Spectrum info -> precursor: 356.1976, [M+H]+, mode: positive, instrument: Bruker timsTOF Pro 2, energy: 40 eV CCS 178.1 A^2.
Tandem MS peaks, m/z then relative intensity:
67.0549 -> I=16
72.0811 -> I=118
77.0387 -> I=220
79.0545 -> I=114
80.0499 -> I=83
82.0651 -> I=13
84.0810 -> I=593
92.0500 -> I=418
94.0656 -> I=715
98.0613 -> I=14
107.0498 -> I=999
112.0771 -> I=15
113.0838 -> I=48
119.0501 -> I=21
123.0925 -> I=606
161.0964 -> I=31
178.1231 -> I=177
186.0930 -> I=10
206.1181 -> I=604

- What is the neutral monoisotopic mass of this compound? 355.1896
- What's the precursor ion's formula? C20H26N3O3+
- Major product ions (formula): 123.0925 C7H11N2+, 107.0498 C7H7O+, 94.0656 C6H8N+
- Annotation, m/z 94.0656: C6H8N+
- Neutral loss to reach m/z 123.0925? C13H15NO3
- Telltale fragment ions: 77.0387 = phenyl, 72.0811 = valine immonium
- What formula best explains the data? C20H25N3O3
- Compute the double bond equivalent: 10
- Which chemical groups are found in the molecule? amide; benzene ring; pyridine
- Compound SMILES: CC(C)C(NC(=O)COc1ccccc1)C(=O)N(C)Cc1cccnc1
- Structure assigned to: N,3-dimethyl-2-(2-phenoxyacetamido)-N-[(pyridin-3-yl)methyl]butanamide
